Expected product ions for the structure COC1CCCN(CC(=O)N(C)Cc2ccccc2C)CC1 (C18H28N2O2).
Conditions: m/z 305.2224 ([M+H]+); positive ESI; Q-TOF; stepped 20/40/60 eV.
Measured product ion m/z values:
77.0392 3 C6H5+
79.0546 4 C6H7+
81.0703 3 C6H9+
82.0656 6 C5H8N+
94.0661 4 C6H8N+
95.0733 5 C6H9N+
99.0809 3 C6H11O+
105.0700 11 C8H9+
108.0811 4 C7H10N+
110.0968 61 C7H12N+
111.0809 3 C7H11O+
142.1229 100 C8H16NO+
273.1958 2 C17H25N2O+
305.2227 80 C18H29N2O2+
